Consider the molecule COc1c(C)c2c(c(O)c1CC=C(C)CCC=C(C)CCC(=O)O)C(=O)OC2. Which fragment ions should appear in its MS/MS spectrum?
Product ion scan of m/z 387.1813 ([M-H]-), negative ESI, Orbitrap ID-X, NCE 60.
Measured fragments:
TALL (30-100%)	187.0763; 191.0348; 203.0347
MEDIUM (5-30%)	173.0607; 201.0919; 231.0658; 245.0813
SHORT (0-5%)	119.0502; 147.0453; 149.0608; 161.0609; 177.0193; 177.0565; 178.0270; 186.0684; 217.0496; 227.0705; 229.0862
